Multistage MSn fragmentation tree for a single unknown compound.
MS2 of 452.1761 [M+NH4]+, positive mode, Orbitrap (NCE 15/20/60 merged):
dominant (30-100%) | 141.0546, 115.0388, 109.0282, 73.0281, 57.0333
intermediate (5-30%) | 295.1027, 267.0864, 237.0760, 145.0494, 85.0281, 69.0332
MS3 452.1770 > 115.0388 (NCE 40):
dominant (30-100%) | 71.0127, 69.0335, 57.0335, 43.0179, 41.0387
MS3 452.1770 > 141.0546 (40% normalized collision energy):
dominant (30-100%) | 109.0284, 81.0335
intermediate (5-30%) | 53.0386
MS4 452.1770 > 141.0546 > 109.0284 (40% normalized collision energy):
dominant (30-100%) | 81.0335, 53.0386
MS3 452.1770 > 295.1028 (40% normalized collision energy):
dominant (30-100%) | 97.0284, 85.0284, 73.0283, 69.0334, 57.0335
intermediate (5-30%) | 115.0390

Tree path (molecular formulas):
C18H30NO12+ -(C13H23NO9)-> C5H7O3+
C18H30NO12+ -(C11H21NO9)-> C7H9O3+ -(CH4O)-> C6H5O2+
C18H30NO12+ -(C7H11NO3)-> C11H19O9+
Question: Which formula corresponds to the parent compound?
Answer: C18H26O12
Question: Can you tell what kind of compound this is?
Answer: Organooxygen compounds / Carbohydrates and carbohydrate conjugates
Question: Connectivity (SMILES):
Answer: COc1cc(OC2OC(COC3OCC(O)C(O)C3O)C(O)C(O)C2O)ccc1O
Question: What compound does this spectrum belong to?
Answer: 2-(4-Hydroxy-3-methoxyphenoxy)-6-[(3,4,5-trihydroxyoxan-2-yl)oxymethyl]oxane-3,4,5-triol
Question: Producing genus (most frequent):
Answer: Atractylodes
